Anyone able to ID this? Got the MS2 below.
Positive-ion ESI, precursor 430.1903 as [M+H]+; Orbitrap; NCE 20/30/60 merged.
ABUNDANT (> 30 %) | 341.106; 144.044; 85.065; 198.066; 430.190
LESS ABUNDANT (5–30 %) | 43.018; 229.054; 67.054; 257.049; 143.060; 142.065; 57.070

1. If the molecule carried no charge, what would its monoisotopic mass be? 429.1835
2. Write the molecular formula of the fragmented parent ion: C21H28N5O3S+
3. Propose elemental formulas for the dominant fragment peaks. 341.106 C17H17N4O2S+, 257.049 C12H9N4OS+, 229.054 C11H9N4S+, 85.065 C5H9O+, 67.054 C5H7+, 57.070 C4H9+, 43.018 C2H3O+
4. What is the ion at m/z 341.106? C17H17N4O2S+
5. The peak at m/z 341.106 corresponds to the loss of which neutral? C4H11NO
6. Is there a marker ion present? 57.070 = butyl cation
7. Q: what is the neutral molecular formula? C21H27N5O3S
8. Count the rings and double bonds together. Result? 11
9. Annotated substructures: amide, methoxy, thioether, benzene ring, indole
10. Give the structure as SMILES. COCCCNC(=O)CSc1nnc(-c2c[nH]c3ccccc23)n1CC1CCCO1
